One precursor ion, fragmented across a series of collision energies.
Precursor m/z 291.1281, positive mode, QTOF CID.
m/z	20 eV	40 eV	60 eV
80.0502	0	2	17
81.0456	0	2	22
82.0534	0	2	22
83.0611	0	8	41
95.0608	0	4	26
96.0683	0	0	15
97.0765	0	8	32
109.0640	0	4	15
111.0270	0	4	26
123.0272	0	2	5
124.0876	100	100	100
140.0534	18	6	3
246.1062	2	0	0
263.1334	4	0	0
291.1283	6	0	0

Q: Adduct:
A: [M+H]+
Q: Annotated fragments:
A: 140.0534 C7H10NS+, 124.0876 C6H10N3+, 111.0270 C6H7S+, 97.0765 C5H9N2+, 96.0683 C5H8N2+, 95.0608 C5H7N2+, 83.0611 C4H7N2+, 82.0534 C4H6N2+
Q: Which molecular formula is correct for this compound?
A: C14H18N4OS
Q: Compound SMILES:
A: CC(Nc1cnn(C)c1)C(=O)N1CCc2sccc2C1
